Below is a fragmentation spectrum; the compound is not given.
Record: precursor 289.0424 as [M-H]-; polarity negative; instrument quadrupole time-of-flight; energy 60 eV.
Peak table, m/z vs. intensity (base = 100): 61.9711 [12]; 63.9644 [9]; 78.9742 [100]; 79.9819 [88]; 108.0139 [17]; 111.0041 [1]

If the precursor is [M-H]-, then M = 289.0424 + 1.0073 = 290.0497 Da.
Formula: C11H15ClN2O3S, +1.7 ppm, RDBE 5 (one of 60 candidates at 10 ppm).
Top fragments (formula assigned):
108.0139 C2H6NO2S-, loss of C9H8ClNO
79.9819 H2NO2S-, loss of C11H12ClNO
78.9742 HNO2S-, loss of C11H13ClNO
63.9644 O2S-, loss of C11H14ClN2O
61.9711 NOS-, loss of C11H14ClNO2
Product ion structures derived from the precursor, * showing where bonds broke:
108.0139 *NS(=O)(=O)CC
79.9819 *NS(*)(=O)=O
78.9742 *NS(*)(=O)=O
The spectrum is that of 4-chloro-N-(2-ethanesulfonamidoethyl)benzamide, C11H15ClN2O3S, SMILES c1cc(C(=O)NCCNS(=O)(=O)CC)ccc1Cl.
